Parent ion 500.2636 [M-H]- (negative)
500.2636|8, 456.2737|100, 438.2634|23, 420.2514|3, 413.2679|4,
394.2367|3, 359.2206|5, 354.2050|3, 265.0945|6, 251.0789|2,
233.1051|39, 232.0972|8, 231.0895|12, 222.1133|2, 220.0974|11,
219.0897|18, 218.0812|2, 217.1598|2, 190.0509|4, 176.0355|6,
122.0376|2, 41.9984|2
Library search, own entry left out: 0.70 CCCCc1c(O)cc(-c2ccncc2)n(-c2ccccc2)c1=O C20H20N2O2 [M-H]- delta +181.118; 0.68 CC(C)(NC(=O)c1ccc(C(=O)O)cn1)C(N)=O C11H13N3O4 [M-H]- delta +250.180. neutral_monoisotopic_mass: 501.2727. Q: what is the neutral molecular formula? C28H39NO7. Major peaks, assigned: 456.2737 C27H38NO5-, 438.2634 C27H36NO4-, 219.0897 C12H13NO3-. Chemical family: Carboxylic acids and derivatives / Amino acids, peptides, and analogues. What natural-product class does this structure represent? Terpenoids > Pseudoalkaloids. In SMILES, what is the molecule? CC(C)C(C(=O)O)N1Cc2c(cc(O)c3c2OC2(C3)C(C)CCC3C(C)(C)C(O)C(O)CC32C)C1=O. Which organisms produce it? Stachybotrys chartarum. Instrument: Orbitrap ID-X. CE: 45% (normalized).
